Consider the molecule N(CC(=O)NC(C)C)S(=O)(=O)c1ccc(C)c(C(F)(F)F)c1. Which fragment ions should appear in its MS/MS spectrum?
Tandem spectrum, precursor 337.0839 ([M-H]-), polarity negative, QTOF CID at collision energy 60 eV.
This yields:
# above 30% of base peak
159.0427 [C8H6F3-], 174.0542
# 5-30%
77.9658 [NO2S-], 115.0876 [C5H11N2O-], 134.0406, 154.0473, 175.0377, 238.0163 [C8H7F3NO2S-]
# below 5%
78.9749, 79.9820 [H2NO2S-], 114.0333, 135.0245
